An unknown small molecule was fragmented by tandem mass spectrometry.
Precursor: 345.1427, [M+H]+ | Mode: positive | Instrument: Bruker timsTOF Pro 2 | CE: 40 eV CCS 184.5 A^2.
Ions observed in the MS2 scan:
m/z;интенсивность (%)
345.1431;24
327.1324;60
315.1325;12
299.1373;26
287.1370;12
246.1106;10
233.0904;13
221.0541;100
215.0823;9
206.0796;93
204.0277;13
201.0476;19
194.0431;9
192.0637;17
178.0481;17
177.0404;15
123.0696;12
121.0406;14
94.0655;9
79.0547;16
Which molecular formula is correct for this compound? C16H19F3N2O3. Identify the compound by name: N-{1-oxaspiro[4.4]nonan-4-yl}-2-(2,2,2-trifluoroethoxy)pyridine-4-carboxamide. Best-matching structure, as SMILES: C12(CCCC1)OCCC2NC(=O)c1ccnc(OCC(F)(F)F)c1.
